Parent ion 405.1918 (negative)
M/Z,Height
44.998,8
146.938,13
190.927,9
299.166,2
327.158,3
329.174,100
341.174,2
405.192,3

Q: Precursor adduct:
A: [M+HCOO]-
Q: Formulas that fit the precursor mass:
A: C21H28O5 (-0.2 ppm), C14H28N6O3S (-2.1 ppm), C14H31ClF2N4S (+2.8 ppm); 25 CHNOPSFCl formulas within 5 ppm
Q: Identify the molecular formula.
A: C21H28O5
Q: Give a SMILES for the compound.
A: C1CC2C3CCC4=CC(=O)C=CC4(C)C3C(O)CC2(C)C1(O)C(=O)CO
Q: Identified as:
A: prednisolone
Q: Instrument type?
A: Orbitrap ID-X
Q: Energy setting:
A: NCE 20%
